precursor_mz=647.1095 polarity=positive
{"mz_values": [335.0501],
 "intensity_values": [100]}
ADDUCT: [2M+Na]+
FORMULA: C13H16N2O3S2
INSTRUMENT: Bruker timsTOF Pro 2
COLLISION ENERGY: 40 eV
CCS: 251.7
